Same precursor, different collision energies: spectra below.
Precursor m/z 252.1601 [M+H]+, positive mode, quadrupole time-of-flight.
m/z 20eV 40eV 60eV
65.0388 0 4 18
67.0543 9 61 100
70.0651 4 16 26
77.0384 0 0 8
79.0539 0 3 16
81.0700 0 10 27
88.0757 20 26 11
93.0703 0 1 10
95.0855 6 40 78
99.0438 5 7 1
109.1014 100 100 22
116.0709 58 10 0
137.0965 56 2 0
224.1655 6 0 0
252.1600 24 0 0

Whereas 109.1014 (C8H13+) is the most intense fragment under gentle conditions, 67.0543 (C5H7+) prevails under harsh ones.
- Assign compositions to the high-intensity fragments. 137.0965 C9H13O+; 116.0709 C5H10NO2+; 109.1014 C8H13+; 95.0855 C7H11+; 93.0703 C7H9+; 88.0757 C4H10NO+; 81.0700 C6H9+; 79.0539 C6H7+
- Elemental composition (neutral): C14H21NO3
- Deduced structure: CC1(NC(=O)CC2CC3CCC2C3)CCOC1=O
